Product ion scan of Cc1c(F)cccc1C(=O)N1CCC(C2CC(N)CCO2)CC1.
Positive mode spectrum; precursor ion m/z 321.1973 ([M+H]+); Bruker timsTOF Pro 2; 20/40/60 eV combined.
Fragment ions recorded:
**Big peaks [above 30% of base peak]** 109.0452 [C7H6F+] / 137.0404 [C8H6FO+] / 304.1712 [C18H23FNO2+] / 321.1979 [C18H26FN2O2+]
**Mid-size peaks [5-30%]** 83.0297 / 250.1244 [C14H17FNO2+]
**Small peaks [below 5%]** 232.1136 [C14H15FNO+] / 274.1606 [C17H21FNO+]
Collision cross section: 179.2
